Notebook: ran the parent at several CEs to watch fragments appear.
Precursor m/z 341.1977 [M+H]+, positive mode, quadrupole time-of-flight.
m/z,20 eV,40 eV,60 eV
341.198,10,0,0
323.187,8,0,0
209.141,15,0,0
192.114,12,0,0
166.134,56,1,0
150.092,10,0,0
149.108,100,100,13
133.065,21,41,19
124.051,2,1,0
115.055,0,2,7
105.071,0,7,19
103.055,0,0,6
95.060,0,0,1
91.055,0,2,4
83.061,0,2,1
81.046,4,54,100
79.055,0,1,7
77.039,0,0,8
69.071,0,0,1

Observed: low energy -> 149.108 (C9H13N2+) base peak; high energy -> 81.046 (C4H5N2+) base peak.
Main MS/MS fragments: 209.141 C10H17N4O+; 192.114 C10H14N3O+; 166.134 C9H16N3+; 149.108 C9H13N2+; 133.065 C9H9O+; 105.071 C8H9+; 81.046 C4H5N2+
Which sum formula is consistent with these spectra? C19H24N4O2
Q: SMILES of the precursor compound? O=C(NCc1ccn(C2CCCC2)n1)NC1c2ccccc2CC1O
